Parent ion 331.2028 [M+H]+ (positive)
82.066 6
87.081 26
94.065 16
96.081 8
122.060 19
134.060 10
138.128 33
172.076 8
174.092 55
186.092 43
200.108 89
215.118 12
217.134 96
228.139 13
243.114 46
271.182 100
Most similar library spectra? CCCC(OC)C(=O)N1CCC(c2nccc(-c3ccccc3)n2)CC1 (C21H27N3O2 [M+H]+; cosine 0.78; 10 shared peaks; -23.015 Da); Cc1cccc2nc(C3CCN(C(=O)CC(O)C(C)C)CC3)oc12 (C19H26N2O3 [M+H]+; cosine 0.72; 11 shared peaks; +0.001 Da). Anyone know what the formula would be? C19H26N2O3. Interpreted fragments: 271.182 C17H23N2O+; 243.114 C14H15N2O2+; 217.134 C13H17N2O+; 200.108 C13H14NO+; 186.092 C12H12NO+; 174.092 C11H12NO+; 138.128 C9H16N+; 87.081 C5H11O+. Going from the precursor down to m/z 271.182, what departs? C2H4O2. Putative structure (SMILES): C(CC)C(OC)C(=O)N1CCC(c2nc3cccc(C)c3o2)CC1. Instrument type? Bruker timsTOF Pro 2. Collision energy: 40 eV. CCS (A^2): 182.6.
